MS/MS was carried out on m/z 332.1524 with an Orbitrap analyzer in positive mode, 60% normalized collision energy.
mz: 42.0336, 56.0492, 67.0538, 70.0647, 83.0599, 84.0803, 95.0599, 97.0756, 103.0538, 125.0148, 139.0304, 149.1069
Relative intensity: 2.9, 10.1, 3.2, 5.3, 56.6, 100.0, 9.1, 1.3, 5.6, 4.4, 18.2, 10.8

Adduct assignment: [M+H]+
Molecular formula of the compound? C18H22ClN3O
Which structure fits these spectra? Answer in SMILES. Cn1nccc1C1CCCCN1C(=O)CCc1cccc(Cl)c1
